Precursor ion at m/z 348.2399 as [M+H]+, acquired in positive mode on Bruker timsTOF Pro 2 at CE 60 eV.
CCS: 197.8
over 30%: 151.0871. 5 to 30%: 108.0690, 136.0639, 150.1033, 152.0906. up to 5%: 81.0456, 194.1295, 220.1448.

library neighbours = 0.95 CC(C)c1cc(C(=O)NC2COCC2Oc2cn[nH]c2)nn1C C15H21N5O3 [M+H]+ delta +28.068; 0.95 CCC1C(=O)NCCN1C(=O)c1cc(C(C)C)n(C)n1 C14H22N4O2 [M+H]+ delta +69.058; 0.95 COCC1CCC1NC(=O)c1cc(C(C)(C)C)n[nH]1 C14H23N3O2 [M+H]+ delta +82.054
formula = C18H29N5O2
fragments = 151.0871 C8H11N2O+, 150.1033 C8H12N3+, 108.0690 C6H8N2+
smiles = CC(C)c1cc(C(=O)N2CCN(CC(=O)N3CCCC3)CC2)nn1C
